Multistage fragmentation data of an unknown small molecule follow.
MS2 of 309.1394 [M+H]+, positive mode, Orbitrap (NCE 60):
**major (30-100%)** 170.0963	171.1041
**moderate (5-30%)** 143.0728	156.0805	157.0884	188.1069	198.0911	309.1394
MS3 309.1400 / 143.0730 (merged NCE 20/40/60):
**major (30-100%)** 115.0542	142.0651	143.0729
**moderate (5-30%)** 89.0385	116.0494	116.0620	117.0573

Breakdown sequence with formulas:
C19H18FN2O+, minus C9H9FNO gives C10H9N+
Elemental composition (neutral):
C19H17FN2O
Proposed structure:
CCc1nc2ccccc2c(C(=O)Nc2ccc(F)cc2)c1C
Compound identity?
2-ethyl-N-(4-fluorophenyl)-3-methylquinoline-4-carboxamide
